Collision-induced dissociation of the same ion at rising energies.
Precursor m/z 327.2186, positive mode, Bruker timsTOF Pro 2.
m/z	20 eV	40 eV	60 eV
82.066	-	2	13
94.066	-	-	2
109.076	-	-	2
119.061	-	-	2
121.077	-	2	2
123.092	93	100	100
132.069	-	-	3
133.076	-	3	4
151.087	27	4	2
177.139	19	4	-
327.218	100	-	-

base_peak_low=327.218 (C19H27N4O+); base_peak_high=123.092 (C7H11N2+)
ADDUCT: [M+H]+
FRAGMENTS: 177.139 C11H17N2+, 151.087 C8H11N2O+, 123.092 C7H11N2+, 82.066 C5H8N+
FORMULA: C19H26N4O
NAME: 1-[3-(propan-2-yl)-1,2,3,4-tetrahydroquinoxalin-1-yl]-2-(1,3,5-trimethyl-1H-pyrazol-4-yl)ethan-1-one
SMILES: c1(C)nn(C)c(C)c1CC(=O)N1CC(C(C)C)Nc2ccccc21
